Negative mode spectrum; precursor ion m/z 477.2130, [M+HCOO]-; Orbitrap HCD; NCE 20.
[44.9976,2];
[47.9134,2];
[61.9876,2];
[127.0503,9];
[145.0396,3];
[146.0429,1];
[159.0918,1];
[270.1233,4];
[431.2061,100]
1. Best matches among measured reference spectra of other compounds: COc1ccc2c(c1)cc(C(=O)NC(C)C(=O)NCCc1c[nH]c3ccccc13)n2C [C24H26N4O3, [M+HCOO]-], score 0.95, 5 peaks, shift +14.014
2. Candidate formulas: C12H33ClN10O3S (+0.4 ppm), C17H32N6O5S (-1.6 ppm), C25H28N4O3 (-3.1 ppm), C16H30FN8O3P (-3.4 ppm), C13H25F5N10O (+3.5 ppm); 63 CHNOPSFCl formulas within 5 ppm
3. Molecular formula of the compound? C25H28N4O3
4. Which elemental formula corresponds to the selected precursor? C26H29N4O5-
5. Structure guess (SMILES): CCC(NC(=O)c1cc2cc(OC)ccc2n1C)C(=O)NCCc1c[nH]c2ccccc12
